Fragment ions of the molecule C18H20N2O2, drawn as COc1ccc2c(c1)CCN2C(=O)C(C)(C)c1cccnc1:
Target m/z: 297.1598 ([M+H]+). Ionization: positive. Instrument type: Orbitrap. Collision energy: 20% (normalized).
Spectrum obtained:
Mass | Int. | label
:--- | :--- | :---
120.0803 | 6 | C8H10N+
121.0881 | 12 | C8H11N+
122.0959 | 17 | C8H12N+
297.1597 | 100 | C18H21N2O2+
